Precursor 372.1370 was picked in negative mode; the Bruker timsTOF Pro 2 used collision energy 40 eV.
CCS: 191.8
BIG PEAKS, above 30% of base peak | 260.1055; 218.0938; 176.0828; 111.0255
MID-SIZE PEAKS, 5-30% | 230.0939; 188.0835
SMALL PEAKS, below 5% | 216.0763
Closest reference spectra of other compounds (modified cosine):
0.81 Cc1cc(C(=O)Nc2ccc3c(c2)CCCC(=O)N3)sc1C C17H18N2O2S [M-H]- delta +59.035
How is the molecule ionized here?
[M-H]-
Neutral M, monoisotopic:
373.1438
Which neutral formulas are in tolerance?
C19H20FN3O4 (+1.3 ppm), C11H27N5O5S2 (-2.9 ppm), C11H25ClFN7O2S (-5.4 ppm), C17H20ClN7O (+6.7 ppm), C24H20FNO2 (-9.5 ppm); 89 CHNOPSFCl formulas within 10 ppm
Write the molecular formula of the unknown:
C19H20FN3O4
Exercise: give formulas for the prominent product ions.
230.0939 C12H12N3O2-; 218.0938 C11H12N3O2-; 176.0828 C9H10N3O-; 111.0255 C6H4FO-
List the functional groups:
amide; benzene ring; aryl fluoride
Structure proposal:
c1ccc(OCCNC(=O)c2cc(NC(C)=O)cc(NC(C)=O)c2)c(F)c1
